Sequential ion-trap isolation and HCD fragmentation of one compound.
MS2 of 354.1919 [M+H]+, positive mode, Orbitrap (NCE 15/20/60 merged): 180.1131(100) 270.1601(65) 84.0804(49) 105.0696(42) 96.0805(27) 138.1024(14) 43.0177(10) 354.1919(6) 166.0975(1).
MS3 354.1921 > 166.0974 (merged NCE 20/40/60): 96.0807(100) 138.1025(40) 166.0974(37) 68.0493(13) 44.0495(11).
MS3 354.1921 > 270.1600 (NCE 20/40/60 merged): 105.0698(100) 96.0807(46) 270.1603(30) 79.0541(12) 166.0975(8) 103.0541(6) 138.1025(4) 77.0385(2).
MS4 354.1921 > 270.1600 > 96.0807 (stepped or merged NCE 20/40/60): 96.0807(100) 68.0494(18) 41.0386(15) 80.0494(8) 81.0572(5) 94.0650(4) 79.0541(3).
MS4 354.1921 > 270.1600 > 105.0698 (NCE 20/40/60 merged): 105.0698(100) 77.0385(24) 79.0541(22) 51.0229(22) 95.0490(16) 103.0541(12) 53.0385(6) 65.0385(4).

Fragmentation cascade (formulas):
C19H24N5O2+ -(C11H12N2O)-> C8H12N3O+
C19H24N5O2+ -(C3H4N2O)-> C16H20N3O+ -(C10H10N2O)-> C6H10N+
C19H24N5O2+ -(C3H4N2O)-> C16H20N3O+ -(C8H11N3O)-> C8H9+
Assigned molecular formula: C19H23N5O2
SMILES: Cc1ccc(Cc2noc(CN3CCCCC3c3nc(C)no3)n2)cc1
Proposed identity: 3-methyl-5-(1-{[3-(4-methylbenzyl)-1,2,4-oxadiazol-5-yl]methyl}-2-piperidyl)-1,2,4-oxadiazole
